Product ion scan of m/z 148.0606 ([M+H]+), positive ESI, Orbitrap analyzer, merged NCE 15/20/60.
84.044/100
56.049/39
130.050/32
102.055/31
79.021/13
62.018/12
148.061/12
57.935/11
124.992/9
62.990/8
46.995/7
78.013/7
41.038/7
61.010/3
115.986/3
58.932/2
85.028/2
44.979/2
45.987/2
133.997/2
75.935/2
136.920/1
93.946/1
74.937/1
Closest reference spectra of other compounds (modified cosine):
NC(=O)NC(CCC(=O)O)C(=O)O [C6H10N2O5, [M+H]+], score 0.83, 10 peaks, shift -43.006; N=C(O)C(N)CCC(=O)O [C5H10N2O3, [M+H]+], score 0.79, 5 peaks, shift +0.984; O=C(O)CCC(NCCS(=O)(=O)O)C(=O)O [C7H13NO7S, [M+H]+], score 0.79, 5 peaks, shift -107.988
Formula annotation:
C5H9NO4
What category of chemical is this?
Carboxylic acids and derivatives / Amino acids, peptides, and analogues
NP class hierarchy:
Amino acids and Peptides > Small peptides > Aminoacids
Elucidated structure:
NC(CCC(=O)O)C(=O)O
List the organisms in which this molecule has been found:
Caenorhabditis elegans, Pisum sativum, Escherichia coli, Vicia faba and others
